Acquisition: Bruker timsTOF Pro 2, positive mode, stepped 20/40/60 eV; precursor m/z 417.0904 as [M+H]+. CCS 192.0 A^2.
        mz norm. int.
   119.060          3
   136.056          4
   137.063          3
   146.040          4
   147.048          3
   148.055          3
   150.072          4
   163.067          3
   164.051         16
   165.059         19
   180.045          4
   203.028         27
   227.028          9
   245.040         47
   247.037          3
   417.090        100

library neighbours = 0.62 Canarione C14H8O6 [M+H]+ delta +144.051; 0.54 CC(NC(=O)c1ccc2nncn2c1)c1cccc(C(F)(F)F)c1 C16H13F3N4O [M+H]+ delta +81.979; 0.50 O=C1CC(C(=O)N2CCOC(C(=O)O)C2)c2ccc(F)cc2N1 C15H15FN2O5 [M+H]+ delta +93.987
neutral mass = 416.0818
formula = C18H16F4N2O3S
fragments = 227.028 C9H8FN2O2S+; 203.028 C7H8FN2O2S+; 164.051 C9H7FNO+
rdbe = 10
name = 7-fluoro-2-oxo-N-{1-[2-(trifluoromethyl)phenyl]ethyl}-1,2,3,4-tetrahydroquinoline-6-sulfonamide
smiles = CC(NS(=O)(=O)c1cc2c(cc1F)NC(=O)CC2)c1ccccc1C(F)(F)F
